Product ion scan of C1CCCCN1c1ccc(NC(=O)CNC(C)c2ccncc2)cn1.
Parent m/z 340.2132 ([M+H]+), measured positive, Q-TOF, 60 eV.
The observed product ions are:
79.041 8.7, 80.049 33.0, 94.065 23.8, 106.065 87.5, 109.063 14.1, 110.071 8.3, 121.076 99.4, 122.072 29.6, 122.084 100.0, 134.072 42.7, 148.051 14.3, 148.087 14.2, 160.087 13.9, 176.118 25.7, 178.135 23.6, 188.119 26.9, 190.134 36.4, 202.098 10.3, 204.113 16.8
